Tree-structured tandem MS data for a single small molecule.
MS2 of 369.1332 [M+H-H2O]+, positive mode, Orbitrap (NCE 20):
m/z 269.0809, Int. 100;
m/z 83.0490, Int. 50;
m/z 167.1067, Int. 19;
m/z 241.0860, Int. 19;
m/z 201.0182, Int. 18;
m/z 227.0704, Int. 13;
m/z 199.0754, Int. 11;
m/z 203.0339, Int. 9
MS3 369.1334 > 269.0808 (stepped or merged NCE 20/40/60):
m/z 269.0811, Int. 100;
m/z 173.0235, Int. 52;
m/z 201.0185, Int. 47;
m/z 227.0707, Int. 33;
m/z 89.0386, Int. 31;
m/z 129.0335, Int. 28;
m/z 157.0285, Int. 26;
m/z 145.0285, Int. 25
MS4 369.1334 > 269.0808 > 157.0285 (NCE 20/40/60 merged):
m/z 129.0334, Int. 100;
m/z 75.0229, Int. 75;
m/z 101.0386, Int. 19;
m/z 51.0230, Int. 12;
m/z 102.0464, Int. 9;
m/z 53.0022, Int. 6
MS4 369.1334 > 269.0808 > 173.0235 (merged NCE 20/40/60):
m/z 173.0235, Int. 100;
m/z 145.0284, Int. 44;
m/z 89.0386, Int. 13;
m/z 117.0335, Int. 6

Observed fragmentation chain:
C21H21O6+ -(C5H8O2)-> C16H13O4+ -(C6H8O2)-> C10H5O2+
C21H21O6+ -(C5H8O2)-> C16H13O4+ -(C6H8O)-> C10H5O3+
formula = C21H22O7
class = Phenylpropanoids and polyketides > Coumarins and derivatives > Furanocoumarins
smiles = CC(C)(OC(=O)C(C)=CC)C(O)COc1c2occc2cc2ccc(=O)oc12
